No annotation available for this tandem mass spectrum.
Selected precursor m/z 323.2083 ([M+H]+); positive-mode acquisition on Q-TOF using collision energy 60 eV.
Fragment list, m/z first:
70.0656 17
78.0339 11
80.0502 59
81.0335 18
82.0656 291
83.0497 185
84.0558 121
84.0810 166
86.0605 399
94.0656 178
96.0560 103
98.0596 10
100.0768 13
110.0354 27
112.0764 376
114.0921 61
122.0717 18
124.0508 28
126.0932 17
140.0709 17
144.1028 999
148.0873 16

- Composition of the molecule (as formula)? C16H26N4O3
- Contained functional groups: amide, alcohol, methoxy, tertiary amine, pyrrolidine, pyrazole
- Structure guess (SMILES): COC1CC(CO)N(CC(=O)Nc2ccnn2C2CCCC2)C1
